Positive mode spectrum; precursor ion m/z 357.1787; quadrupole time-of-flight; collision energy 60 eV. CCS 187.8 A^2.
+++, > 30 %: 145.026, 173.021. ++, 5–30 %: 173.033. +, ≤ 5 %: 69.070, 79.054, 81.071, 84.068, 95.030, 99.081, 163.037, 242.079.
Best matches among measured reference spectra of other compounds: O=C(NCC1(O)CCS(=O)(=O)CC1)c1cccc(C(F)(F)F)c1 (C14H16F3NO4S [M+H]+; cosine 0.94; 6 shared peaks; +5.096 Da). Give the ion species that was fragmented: [M+H]+. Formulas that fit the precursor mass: C18H23F3N2O2 (+0.7 ppm), C10H26Cl2N10 (-1.3 ppm), C14H25N6O3P (-3.2 ppm), C15H24N4O6 (+5.2 ppm); 57 CHNOPSFCl formulas within 10 ppm. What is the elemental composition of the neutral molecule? C18H23F3N2O2. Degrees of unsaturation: 7. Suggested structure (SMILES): O=C(c1ccc(C(F)(F)F)cc1)N1CCN(CC2CCOCC2)CC1. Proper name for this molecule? 1-[(oxan-4-yl)methyl]-4-[4-(trifluoromethyl)benzoyl]piperazine.
